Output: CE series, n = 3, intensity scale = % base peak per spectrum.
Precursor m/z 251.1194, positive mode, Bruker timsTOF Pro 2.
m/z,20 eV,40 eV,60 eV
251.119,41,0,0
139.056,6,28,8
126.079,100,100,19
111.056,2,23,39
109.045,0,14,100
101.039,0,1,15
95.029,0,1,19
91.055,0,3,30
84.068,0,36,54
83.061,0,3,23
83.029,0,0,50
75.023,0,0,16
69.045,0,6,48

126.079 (C6H10N2O+) dominates at low energy and 109.045 (C7H6F+) at high energy.
{"adduct": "[M+H]+", "fragments": "139.056 C8H8FO+; 126.079 C6H10N2O+; 109.045 C7H6F+; 95.029 C6H4F+; 84.068 C4H8N2+; 83.061 C4H7N2+; 83.029 C5H4F+; 75.023 C6H3+", "formula": "C13H15FN2O2", "smiles": "c1cc(F)cc(C)c1OCc1nnc(C(C)C)o1", "name": "2-[(4-fluoro-2-methylphenoxy)methyl]-5-(propan-2-yl)-1,3,4-oxadiazole"}
